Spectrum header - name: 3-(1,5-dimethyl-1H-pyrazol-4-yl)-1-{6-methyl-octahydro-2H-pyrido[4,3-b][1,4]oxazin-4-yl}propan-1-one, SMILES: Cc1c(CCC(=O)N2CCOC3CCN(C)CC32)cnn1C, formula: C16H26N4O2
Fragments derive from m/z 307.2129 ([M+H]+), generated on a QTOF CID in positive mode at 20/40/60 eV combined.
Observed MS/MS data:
strong (>30%): 109.077 [C6H9N2+] 307.214 [C16H27N4O2+]
medium (5-30%): 84.082 [C5H10N+] 96.082 [C6H10N+] 114.092 [C6H12NO+] 157.134 [C8H17N2O+]
